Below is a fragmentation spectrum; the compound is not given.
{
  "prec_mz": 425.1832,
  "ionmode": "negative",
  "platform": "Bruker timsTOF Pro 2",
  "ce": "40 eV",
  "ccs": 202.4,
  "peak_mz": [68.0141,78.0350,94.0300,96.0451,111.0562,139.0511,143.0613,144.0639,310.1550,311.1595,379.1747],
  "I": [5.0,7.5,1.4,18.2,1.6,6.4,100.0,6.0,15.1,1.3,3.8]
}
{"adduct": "[M+HCOO]-", "neutral_mass": "380.1848", "precursor_ion": "C22H25N4O5-", "formula": "C21H24N4O3", "rdbe": "12", "smiles": "O=C(CCc1ccon1)NC1CC(Cn2ccnc2-c2ccccc2)CC1O"}
